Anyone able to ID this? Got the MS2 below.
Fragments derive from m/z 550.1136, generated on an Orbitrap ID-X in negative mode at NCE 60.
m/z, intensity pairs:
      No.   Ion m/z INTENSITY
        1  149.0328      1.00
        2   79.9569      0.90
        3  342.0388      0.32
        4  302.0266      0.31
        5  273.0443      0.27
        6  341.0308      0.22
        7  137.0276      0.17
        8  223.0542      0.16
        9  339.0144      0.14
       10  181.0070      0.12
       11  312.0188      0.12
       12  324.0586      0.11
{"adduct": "[M+Cl]-", "neutral_mass": "515.1450", "precursor_ion": "C21H24ClF3N5O5S-", "fragments": "149.0328 C5H4F3N2-; 79.9569 O3S-", "formula": "C21H24F3N5O5S", "rdbe": "11", "groups": "amide, alcohol, thiophene, pyrazole, pyrimidine, trifluoromethyl", "smiles": "Cc1[nH]nc(C(F)(F)F)c1Cc1sc2c(c1C(=O)N1CC(C)(O)CO1)c(=O)n(C)c(=O)n2C(C)C"}
